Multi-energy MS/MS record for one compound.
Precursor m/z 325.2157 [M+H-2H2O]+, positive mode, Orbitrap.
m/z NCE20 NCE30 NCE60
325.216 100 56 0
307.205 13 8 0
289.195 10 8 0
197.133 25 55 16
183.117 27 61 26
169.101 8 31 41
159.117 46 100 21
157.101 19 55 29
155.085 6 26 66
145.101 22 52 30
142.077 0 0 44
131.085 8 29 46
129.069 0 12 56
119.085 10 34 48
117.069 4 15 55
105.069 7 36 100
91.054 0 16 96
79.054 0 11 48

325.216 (C22H29O2+) dominates at low energy and 105.069 (C8H9+) at high energy.
{"fragments": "307.205 C22H27O+, 289.195 C22H25+, 197.133 C15H17+, 183.117 C14H15+, 169.101 C13H13+, 159.117 C12H15+, 157.101 C12H13+, 155.085 C12H11+", "formula": "C22H32O4", "class": "Eicosanoids", "smiles": "CC#CCC(C)C(O)C=CC1C(O)CC2CC(=CCCCC(=O)O)CC21", "name": "Iloprost"}
